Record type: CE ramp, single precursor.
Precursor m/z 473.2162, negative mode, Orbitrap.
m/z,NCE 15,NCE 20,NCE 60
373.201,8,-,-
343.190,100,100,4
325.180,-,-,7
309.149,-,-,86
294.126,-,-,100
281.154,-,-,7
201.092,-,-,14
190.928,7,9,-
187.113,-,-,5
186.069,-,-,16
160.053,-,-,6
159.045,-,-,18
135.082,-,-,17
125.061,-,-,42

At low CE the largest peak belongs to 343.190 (C21H27O4-); by high CE, 294.126 (C19H18O3-) is largest.
1. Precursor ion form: [M-H]-
2. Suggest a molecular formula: C26H34O8
3. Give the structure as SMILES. CC1CC2C(C(O)CC3(C)C2CCC3(O)C(=O)COC(=O)CCC(=O)O)C2(C)C=CC(=O)C=C12
4. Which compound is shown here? Methylprednisolone hemisuccinate
